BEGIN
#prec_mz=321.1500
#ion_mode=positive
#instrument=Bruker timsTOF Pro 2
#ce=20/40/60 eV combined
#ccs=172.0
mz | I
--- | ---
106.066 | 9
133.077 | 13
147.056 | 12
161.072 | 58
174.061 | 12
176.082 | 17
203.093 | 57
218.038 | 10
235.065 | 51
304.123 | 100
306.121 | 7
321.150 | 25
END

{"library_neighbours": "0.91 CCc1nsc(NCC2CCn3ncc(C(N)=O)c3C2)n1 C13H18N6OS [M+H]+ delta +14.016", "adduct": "[M+H]+", "candidate_formulas": "C14H20N6OS (+2.5 ppm), C12H23F3O6 (-6.1 ppm), C8H20ClF3N8 (-7.6 ppm); 41 CHNOPSFCl formulas within 10 ppm", "formula": "C14H20N6OS", "fragments": "304.123 C14H18N5OS+, 176.082 C9H10N3O+, 161.072 C9H9N2O+, 147.056 C8H7N2O+, 133.077 C8H9N2+", "rdbe": "8", "smiles": "CC(C)c1nsc(NCC2CCn3ncc(C(N)=O)c3C2)n1"}
